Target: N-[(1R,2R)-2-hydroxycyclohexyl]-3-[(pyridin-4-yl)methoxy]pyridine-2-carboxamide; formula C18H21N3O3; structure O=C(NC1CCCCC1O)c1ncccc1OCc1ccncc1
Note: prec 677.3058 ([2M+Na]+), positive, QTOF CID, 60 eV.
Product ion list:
[350.149,999], [223.085,47], [161.032,39]
Collision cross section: 251.4
